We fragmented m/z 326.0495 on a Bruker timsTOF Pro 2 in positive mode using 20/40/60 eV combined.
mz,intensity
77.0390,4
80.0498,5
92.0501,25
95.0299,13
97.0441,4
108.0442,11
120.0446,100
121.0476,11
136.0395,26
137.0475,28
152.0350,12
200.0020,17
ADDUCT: [M+H]+
FORMULA: C14H12FNO5S
SMILES: c1cc(C(=O)O)ccc1NS(=O)(=O)c1cc(F)ccc1OC
NAME: 4-(5-fluoro-2-methoxybenzenesulfonamido)benzoic acid
